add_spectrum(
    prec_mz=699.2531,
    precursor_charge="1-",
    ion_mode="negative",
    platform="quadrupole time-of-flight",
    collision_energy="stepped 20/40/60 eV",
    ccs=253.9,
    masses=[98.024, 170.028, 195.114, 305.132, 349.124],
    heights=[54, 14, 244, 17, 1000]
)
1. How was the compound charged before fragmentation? [2M-H]-
2. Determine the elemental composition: C17H22N2O4S
3. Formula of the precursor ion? C34H43N4O8S2-
4. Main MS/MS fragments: 195.114 C10H15N2O2-, 98.024 C4H4NO2-
5. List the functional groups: carboxylic acid; amide; lactam; thiophene
6. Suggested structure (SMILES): O=C(O)CC(NC(=O)C1CC(=O)N(C2CCCC2)C1)c1cccs1
7. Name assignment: 3-[(1-cyclopentyl-5-oxopyrrolidin-3-yl)formamido]-3-(thiophen-2-yl)propanoic acid
